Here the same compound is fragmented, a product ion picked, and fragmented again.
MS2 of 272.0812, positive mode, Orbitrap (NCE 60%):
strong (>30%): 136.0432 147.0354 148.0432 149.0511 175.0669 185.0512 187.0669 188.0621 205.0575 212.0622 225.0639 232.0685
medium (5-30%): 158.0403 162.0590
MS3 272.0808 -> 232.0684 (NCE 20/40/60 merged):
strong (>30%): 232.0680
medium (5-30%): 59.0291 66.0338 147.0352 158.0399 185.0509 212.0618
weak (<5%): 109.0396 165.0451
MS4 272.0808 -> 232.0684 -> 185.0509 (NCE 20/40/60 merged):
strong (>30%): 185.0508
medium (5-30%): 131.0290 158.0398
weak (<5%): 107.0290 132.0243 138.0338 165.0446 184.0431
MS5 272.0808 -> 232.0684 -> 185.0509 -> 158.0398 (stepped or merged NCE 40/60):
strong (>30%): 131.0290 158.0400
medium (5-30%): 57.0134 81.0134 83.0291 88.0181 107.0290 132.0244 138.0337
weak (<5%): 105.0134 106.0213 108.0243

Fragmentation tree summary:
C12H10F4N3+ -(F2H2)-> C12H8F2N3+ -(CH2FN)-> C11H6FN2+ -(CHN)-> C10H5FN+
1. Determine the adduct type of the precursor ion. [M+H]+
2. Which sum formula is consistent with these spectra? C12H9F4N3
3. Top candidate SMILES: FC(F)(F)C1CC1Nc1ncnc2ccc(F)cc12
